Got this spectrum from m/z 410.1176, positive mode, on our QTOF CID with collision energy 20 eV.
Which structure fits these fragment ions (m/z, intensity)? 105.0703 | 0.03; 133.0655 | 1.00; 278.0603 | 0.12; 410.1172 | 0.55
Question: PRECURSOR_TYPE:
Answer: [M+H]+
Question: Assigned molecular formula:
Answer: C21H19N3O4S
Question: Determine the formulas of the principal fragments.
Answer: 133.0655 C9H9O+
Question: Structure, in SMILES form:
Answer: c1(C(=O)NC2CCOc3ccccc32)ccc(S(=O)(=O)Nc2ccncc2)cc1
